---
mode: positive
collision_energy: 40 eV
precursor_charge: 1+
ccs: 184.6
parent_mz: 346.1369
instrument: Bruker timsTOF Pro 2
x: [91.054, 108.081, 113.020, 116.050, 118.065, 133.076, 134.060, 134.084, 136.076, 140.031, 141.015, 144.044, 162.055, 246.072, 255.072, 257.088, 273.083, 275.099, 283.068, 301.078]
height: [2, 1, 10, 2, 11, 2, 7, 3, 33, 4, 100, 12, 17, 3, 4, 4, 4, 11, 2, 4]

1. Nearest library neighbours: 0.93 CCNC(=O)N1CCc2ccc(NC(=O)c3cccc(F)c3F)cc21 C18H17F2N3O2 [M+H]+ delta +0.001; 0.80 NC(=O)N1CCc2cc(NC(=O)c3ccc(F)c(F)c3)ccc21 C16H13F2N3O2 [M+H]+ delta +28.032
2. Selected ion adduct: [M+H]+
3. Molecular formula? C18H17F2N3O2
4. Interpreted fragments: 301.078 C16H11F2N2O2+, 275.099 C15H13F2N2O+, 273.083 C15H11F2N2O+, 144.044 C9H6NO+, 141.015 C7H3F2O+, 134.060 C8H8NO+, 118.065 C8H8N+, 113.020 C6H3F2+
5. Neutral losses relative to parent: C2H7N (dimethylamine or ethylamine) to 301.078
6. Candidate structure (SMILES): CCNC(=O)N1CCc2ccc(NC(=O)c3cc(F)cc(F)c3)cc21
7. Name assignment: 6-(3,5-difluorobenzamido)-N-ethyl-2,3-dihydro-1H-indole-1-carboxamide
